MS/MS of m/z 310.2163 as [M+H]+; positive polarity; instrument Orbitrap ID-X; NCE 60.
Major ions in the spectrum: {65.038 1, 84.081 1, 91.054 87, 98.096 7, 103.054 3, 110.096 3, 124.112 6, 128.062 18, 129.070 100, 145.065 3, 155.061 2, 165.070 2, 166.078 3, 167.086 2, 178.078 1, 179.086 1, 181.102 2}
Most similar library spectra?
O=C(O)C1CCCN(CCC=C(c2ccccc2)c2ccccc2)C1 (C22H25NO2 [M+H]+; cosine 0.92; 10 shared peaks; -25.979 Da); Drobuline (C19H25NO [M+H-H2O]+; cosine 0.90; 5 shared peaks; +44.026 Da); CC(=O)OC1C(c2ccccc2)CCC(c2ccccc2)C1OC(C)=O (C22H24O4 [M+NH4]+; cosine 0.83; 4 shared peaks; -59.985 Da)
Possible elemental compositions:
C11H25F2N7O (+0.5 ppm), C21H27NO (-0.8 ppm), C13H29ClFN5 (-1.7 ppm), C14H24FN7 (+4.2 ppm), C18H28FNO2 (-4.5 ppm); 7 CHNOPSFCl formulas within 5 ppm
State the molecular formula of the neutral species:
C21H27NO
Likely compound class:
Benzenoids > Benzene and substituted derivatives > Diphenylmethanes
Structure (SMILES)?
OC(CCCN1CCCCC1)(c1ccccc1)c1ccccc1
Name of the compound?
Diphenidol
